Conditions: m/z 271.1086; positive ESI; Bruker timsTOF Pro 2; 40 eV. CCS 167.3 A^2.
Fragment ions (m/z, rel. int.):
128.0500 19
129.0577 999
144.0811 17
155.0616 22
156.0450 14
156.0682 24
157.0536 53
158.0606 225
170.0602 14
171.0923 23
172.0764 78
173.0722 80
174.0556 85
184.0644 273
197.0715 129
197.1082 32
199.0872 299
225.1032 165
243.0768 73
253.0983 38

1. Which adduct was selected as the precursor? [M+H]+
2. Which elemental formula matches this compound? C15H14N2O3
3. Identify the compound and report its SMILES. O=C(NC1(C(=O)O)CCC1)c1ccc2ncccc2c1
